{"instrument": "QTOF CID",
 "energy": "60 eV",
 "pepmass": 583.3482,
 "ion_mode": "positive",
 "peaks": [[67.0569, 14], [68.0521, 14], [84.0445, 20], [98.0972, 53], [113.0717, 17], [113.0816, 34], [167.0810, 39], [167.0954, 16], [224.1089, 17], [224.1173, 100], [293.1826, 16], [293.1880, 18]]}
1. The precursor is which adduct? [2M+H]+
2. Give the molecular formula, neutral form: C14H21N5O2
3. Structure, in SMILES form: Cn1nncc1CNC(=O)C1CC(=O)N(C2CCCC2)C1
